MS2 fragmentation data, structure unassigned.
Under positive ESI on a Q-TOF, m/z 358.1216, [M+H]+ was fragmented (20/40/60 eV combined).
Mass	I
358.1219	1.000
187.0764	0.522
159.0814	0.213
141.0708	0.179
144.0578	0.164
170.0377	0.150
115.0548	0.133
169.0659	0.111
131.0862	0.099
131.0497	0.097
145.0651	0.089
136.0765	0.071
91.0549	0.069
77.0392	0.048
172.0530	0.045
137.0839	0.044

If [M+H]+ is correct, the neutral compound is 358.1216 - 1.0073 = 357.1143 Da.
87 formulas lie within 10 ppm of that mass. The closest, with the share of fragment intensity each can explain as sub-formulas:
C16H21FNO5P +0.5 ppm, 100%
C18H19N3O3S -1.1 ppm, 100%
C15H17F2N3O5 +2.0 ppm, 100%
C20H20ClNO3 +3.2 ppm, 100%
C19H20NO4P +3.7 ppm, 100%
On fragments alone C20H20ClNO3 and C18H19N3O3S are a draw. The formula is C20H20ClNO3 (+3.2 ppm, RDBE 11).
Fragment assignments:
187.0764 C12H11O2+, loss of C8H10ClNO
170.0377 C8H9ClNO+, loss of C12H12O2
169.0659 C12H9O+, loss of C8H12ClNO2
159.0814 C11H11O+, loss of C9H10ClNO2
144.0578 C7H11ClN+, loss of C13H10O3
141.0708 C11H9+, loss of C9H12ClNO3
115.0548 C9H7+, loss of C11H14ClNO3
Note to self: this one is COc1cc(Cl)c(NC(=O)C2CC23CCOc2ccccc23)cc1C, C20H20ClNO3.
